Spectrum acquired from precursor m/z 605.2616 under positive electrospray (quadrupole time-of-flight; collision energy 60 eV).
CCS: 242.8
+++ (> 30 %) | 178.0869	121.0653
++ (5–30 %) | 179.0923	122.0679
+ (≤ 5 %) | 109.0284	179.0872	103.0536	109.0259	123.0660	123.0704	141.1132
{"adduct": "[2M+H]+", "formula": "C16H18N2O4", "precursor_ion": "C32H37N4O8+", "rdbe": "9", "smiles": "Cc1ccc(C(=O)NC(C)c2ccc(OCC(N)=O)cc2)o1"}
